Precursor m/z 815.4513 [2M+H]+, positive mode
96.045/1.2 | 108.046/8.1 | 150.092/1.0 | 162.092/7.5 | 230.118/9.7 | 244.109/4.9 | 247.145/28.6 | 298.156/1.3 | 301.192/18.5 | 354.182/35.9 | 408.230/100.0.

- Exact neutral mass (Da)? 407.2209
- Proposed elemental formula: C24H29N3O3
- Write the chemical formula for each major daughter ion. 408.230 C24H30N3O3+, 354.182 C20H24N3O3+, 247.145 C14H19N2O2+, 230.118 C14H16NO2+, 108.046 C6H6NO+
- Putative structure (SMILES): O=C(NCc1ccc(OCC2CC2)nc1)c1cccc(NC(=O)C2CCCCC2)c1
- Which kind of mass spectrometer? Bruker timsTOF Pro 2
- Collision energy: 20/40/60 eV combined
- CCS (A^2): 288.3
